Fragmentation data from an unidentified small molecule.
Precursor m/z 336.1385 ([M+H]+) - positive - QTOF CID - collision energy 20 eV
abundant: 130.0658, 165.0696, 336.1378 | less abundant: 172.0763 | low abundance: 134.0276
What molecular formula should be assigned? C16H21N3O3S. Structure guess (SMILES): CNS(=O)(=O)C1CCN(C(=O)CCc2ccc3[nH]ccc3c2)C1.
